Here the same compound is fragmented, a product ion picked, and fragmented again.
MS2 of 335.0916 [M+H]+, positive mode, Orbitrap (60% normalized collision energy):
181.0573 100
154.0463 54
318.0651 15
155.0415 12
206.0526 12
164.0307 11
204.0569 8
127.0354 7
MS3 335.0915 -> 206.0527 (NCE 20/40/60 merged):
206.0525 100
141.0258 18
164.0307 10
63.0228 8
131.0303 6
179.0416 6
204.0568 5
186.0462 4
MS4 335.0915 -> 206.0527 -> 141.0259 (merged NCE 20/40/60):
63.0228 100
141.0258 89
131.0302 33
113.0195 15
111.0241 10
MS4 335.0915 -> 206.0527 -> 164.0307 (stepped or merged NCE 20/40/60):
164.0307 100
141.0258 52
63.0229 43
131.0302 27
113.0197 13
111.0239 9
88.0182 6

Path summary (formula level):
C16H11F4N4+ -(C6H5F2N)-> C10H6F2N3+ -(CH2N2)-> C9H4F2N+
What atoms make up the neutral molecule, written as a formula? C16H10F4N4
Title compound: N-[2-(3,5-difluoroanilino)-4-pyrimidinyl]-N-(3,5-difluorophenyl)amine
Candidate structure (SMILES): Fc1cc(F)cc(Nc2ccnc(Nc3cc(F)cc(F)c3)n2)c1
